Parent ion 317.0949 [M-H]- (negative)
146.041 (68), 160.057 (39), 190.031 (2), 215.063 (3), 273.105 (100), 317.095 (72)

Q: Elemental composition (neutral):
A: C16H15FN2O4
Q: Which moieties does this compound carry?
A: carboxylic acid, amide, benzene ring, pyridine, morpholine, aryl fluoride
Q: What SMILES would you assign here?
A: O=C(O)CC1COCCN1C(=O)c1cc(F)cc2cccnc12
Q: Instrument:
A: Bruker timsTOF Pro 2
Q: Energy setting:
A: 20 eV
Q: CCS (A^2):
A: 172.4
